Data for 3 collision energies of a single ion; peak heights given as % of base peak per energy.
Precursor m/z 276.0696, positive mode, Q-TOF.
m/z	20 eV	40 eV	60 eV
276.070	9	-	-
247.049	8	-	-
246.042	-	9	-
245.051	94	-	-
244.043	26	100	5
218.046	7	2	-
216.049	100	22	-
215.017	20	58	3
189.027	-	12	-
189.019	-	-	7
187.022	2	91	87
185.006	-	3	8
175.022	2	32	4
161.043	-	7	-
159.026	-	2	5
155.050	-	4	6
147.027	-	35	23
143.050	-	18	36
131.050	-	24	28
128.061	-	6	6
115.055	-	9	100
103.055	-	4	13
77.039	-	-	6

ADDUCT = [M+H]+
FORMULA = C14H13NO3S
SMILES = C1Oc2ccccc2-c2sc(C(=O)N(C)OC)cc21
